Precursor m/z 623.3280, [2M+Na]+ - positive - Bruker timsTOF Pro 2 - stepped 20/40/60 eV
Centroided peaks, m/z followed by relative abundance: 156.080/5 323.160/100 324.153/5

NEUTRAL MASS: 300.1699
PRECURSOR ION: C30H40N12NaO2+
FRAGMENTS: 323.160 C15H20N6NaO+
FORMULA: C15H20N6O
RDBE: 9
GROUPS: pyrimidine
SMILES: Cc1ccnc(NCC2CCC(c3nc(C4CC4)n[nH]3)O2)n1
